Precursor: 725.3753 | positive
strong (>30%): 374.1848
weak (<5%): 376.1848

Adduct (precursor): [2M+Na]+
Empirical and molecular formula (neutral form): C21H25N3O2
MS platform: Bruker timsTOF Pro 2
Collision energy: 20/40/60 eV combined
CCS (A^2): 276.2
